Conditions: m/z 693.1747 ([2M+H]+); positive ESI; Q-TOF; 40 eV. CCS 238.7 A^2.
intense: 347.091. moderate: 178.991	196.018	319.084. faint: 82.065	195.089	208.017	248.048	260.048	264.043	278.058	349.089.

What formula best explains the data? C16H15ClN4O3
Deduced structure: O=C(c1cc2cc(Cl)ccc2o1)N1CCC(O)(Cn2ccnn2)C1
Name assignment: 1-(5-chloro-1-benzofuran-2-carbonyl)-3-[(1H-1,2,3-triazol-1-yl)methyl]pyrrolidin-3-ol
